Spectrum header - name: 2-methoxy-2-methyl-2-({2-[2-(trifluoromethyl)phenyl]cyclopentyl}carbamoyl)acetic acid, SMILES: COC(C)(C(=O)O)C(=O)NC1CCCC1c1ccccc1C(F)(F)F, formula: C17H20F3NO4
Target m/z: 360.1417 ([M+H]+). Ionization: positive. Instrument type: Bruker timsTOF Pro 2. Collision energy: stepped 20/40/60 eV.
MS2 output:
102.056;8% <C4H8NO2+>,
103.040;8% <C4H7O3+>,
109.046;4%,
148.061;3% <C5H10NO4+>,
152.062;4%,
153.071;18%,
159.043;35% <C8H6F3+>,
170.097;8%,
173.077;10%,
190.103;100%,
213.089;7% <C12H12F3+>,
294.130;3% <C16H18F2NO2+>,
314.137;15% <C16H19F3NO2+>,
320.130;4% <C17H19FNO4+>,
360.142;12% <C17H21F3NO4+>
